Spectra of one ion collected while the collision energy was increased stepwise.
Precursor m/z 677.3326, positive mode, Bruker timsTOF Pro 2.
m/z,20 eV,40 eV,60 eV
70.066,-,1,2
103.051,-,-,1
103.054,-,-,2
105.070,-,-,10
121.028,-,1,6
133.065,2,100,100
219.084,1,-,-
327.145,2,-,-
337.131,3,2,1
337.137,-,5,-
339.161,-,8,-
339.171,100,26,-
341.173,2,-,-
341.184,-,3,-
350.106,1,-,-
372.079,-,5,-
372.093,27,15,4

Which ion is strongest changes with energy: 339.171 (C20H23N2O3+) at the low end, 133.065 (C9H9O+) at the high end.
Q: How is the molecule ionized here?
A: [2M+H]+
Q: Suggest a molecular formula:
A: C20H22N2O3
Q: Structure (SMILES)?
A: Cc1cccc(C(=O)N2CCN(C(=O)c3cccc(O)c3)CC2)c1C
